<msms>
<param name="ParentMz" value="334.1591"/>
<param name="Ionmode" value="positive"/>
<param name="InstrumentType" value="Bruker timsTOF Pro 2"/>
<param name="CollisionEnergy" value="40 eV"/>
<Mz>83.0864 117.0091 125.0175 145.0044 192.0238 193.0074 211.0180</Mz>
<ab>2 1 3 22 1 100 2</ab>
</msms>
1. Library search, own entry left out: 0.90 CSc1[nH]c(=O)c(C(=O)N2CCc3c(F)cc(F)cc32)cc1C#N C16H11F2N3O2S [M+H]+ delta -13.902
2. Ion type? [M+H]+
3. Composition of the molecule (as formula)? C17H23N3O2S
4. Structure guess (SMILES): CSc1[nH]c(=O)c(C(=O)NCC2(CC(C)C)CCC2)cc1C#N
